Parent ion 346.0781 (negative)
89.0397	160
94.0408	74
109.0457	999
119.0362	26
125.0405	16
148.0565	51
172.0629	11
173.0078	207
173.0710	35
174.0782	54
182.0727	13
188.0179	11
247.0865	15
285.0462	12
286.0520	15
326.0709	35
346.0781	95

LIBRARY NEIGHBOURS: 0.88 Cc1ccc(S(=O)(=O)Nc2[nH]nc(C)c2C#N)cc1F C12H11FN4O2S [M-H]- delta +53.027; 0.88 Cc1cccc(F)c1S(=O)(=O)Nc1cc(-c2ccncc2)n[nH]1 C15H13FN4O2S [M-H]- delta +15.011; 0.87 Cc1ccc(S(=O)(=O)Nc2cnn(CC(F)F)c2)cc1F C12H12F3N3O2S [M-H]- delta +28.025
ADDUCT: [M-H]-
NEUTRAL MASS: 347.0852
CANDIDATE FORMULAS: C15H14FN5O2S (+0.4 ppm), C12H18N3O7P (-8.2 ppm), C10H12F3N9S (-10.0 ppm); 83 CHNOPSFCl formulas within 10 ppm
FORMULA: C15H14FN5O2S
PRECURSOR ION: C15H13FN5O2S-
SMILES: Cc1cc(NS(=O)(=O)c2c(C)cccc2F)n(-c2ncccn2)n1
INSTRUMENT: Bruker timsTOF Pro 2
COLLISION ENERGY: 40 eV
CCS: 178.8
